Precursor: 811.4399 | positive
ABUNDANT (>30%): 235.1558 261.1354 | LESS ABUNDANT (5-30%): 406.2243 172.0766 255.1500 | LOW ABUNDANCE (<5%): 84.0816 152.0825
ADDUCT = [2M+H]+
FORMULA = C23H27N5O2
SMILES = Cc1cc(C)c2cc(C(=O)N3CCCC(n4ncc(N5CCC5)cc4=O)C3)[nH]c2c1
NAME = 5-(azetidin-1-yl)-2-[1-(4,6-dimethyl-1H-indole-2-carbonyl)piperidin-3-yl]-2,3-dihydropyridazin-3-one
INSTRUMENT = Bruker timsTOF Pro 2
COLLISION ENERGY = 60 eV
CCS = 277.9
